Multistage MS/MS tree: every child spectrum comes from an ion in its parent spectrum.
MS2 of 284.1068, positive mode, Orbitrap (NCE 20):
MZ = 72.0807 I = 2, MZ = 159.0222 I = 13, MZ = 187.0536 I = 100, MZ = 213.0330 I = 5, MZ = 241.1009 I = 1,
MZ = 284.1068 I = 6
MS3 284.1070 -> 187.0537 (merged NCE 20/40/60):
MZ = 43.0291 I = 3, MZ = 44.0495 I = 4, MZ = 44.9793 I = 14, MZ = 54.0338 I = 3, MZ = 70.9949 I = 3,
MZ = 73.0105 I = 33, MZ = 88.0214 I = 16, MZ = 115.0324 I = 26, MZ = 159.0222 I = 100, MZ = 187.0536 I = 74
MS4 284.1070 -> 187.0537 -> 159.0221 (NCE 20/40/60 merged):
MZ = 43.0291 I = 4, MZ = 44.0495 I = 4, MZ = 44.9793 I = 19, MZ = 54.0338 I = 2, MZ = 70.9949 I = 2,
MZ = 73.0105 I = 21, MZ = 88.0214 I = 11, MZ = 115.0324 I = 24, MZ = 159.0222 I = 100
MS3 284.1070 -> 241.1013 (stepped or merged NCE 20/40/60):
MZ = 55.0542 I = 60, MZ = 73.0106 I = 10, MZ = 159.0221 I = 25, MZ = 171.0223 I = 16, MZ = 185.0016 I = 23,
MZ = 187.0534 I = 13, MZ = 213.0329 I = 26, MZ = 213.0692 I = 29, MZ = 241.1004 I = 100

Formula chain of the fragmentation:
C12H18N3O3S+ -(C5H7NO)-> C7H11N2O2S+ -(C2H4)-> C5H7N2O2S+
C12H18N3O3S+ -(CHNO)-> C11H17N2O2S+
1. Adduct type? [M+H]+
2. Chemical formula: C12H17N3O3S
3. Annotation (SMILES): CCOC(=O)c1sc(NC(=O)NCC2CC2)nc1C
